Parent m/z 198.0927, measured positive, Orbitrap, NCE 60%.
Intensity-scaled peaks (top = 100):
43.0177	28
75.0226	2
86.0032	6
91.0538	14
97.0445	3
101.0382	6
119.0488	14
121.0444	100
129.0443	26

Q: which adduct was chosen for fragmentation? [M+H]+
Exact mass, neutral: 197.0852
What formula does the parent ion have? C10H13FNO2+
Annotate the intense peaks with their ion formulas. 121.0444 C8H6F+; 119.0488 C8H7O+; 101.0382 C8H5+; 97.0445 C6H6F+; 43.0177 C2H3O+
Neutral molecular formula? C10H12FNO2
Structural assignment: CNC(C)(C(=O)O)c1ccc(F)cc1
